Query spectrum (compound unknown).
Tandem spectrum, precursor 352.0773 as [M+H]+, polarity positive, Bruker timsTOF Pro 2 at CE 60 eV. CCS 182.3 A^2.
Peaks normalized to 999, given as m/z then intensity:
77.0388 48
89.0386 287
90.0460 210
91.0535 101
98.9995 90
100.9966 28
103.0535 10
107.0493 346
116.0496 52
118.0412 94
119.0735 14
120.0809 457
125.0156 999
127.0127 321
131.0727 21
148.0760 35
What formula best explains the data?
C17H18ClNO3S
SMILES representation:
CN(Cc1cccc(Cl)c1)C(=O)c1ccc(CS(C)(=O)=O)cc1
